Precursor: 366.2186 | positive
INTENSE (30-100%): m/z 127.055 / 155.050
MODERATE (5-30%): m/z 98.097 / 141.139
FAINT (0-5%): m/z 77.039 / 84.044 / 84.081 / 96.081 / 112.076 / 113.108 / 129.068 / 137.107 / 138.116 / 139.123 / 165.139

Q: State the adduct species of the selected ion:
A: [M+H]+
Q: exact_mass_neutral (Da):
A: 365.2103
Q: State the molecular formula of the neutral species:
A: C22H27N3O2
Q: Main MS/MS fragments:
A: 155.050 C11H7O+; 141.139 C8H17N2+; 127.055 C10H7+; 112.076 C6H10NO+; 98.097 C6H12N+
Q: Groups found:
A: amide, tertiary amine, benzene ring, pyrrolidine
Q: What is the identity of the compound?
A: N-(3-{octahydro-1H-pyrrolo[1,2-a][1,4]diazepin-2-yl}-3-oxopropyl)naphthalene-2-carboxamide
Q: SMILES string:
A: O=C(NCCC(=O)N1CCCN2CCCC2C1)c1ccc2ccccc2c1
Q: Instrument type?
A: Bruker timsTOF Pro 2
Q: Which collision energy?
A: 60 eV
Q: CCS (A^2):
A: 184.7
